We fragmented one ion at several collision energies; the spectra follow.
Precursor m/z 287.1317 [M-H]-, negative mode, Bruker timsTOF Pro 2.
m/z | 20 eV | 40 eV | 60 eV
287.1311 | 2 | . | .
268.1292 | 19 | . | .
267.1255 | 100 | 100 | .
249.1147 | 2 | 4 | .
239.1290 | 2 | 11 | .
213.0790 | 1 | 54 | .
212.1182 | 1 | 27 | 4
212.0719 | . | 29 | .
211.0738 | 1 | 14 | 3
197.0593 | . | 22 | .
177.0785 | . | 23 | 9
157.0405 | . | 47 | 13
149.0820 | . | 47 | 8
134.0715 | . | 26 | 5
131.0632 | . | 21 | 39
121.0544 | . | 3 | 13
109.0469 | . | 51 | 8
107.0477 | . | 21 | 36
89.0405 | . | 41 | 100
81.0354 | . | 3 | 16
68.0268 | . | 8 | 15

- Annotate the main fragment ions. 267.1255 C15H15N4O-, 239.1290 C14H15N4-, 213.0790 C11H9N4O-, 212.0719 C11H8N4O-, 211.0738 C12H9N3O-, 197.0593 C11H7N3O-, 177.0785 C8H9N4O-, 149.0820 C7H9N4-
- So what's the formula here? C15H17FN4O
- Proposed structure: Cc1ccc(C(=O)N2CCCCC2c2nnc[nH]2)c(F)c1
- Name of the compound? 1-(2-fluoro-4-methylbenzoyl)-2-(4H-1,2,4-triazol-3-yl)piperidine
